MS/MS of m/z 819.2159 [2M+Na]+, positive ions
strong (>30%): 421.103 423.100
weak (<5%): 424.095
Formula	C20H19ClN4O3
Instrument	Bruker timsTOF Pro 2
Collision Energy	20 eV
Ccs	267.2
